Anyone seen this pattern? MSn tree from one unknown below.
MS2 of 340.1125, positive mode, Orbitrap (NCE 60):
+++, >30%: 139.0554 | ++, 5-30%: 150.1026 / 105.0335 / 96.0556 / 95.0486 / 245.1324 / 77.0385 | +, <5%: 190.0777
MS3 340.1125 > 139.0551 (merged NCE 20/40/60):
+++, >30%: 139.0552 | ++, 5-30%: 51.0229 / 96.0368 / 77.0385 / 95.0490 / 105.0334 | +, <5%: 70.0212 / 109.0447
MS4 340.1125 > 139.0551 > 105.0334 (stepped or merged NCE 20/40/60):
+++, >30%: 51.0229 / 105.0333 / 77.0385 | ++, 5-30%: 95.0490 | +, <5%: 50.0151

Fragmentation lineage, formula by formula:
C15H19FN3O3S+ -(C7H11N3O2S)-> C8H8FO+ -(CH3F)-> C7H5O+
- Ion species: [M+H]+
- Neutral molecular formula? C15H18FN3O3S
- Any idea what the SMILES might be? COc1ccc(CS(=O)(=O)c2nnc3n2CCCCC3)cc1F
